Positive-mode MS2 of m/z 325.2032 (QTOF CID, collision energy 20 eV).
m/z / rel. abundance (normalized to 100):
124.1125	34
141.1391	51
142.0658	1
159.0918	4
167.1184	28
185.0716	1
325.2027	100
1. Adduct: [M+H]+
2. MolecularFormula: C19H24N4O
3. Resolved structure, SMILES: C=CCN1CCC(NC(=O)NCc2ccc3ncccc3c2)CC1
4. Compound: 3-[1-(prop-2-en-1-yl)piperidin-4-yl]-1-[(quinolin-6-yl)methyl]urea
